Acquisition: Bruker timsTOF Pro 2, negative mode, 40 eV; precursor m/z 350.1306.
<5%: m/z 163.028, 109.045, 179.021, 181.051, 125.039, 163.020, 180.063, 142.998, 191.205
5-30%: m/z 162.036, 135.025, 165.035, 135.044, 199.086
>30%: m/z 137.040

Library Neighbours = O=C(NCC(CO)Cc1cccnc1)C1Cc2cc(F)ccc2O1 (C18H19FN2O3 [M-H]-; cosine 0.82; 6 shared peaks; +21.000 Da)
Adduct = [M-H]-
Candidate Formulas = C20H18FN3O2 (-1.2 ppm), C9H23F2N5O5S (-2.6 ppm), C9H20F3N5O6 (+3.7 ppm); 62 CHNOPSFCl formulas within 10 ppm
Formula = C20H18FN3O2
Precursor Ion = C20H17FN3O2-
Fragments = 199.086 C12H11N2O-; 162.036 C9H5FNO-; 135.025 C8H4FO-
Groups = amide, benzene ring, pyrazole, aryl fluoride
Smiles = O=C(NCc1cnn(Cc2ccccc2)c1)C1Cc2cc(F)ccc2O1
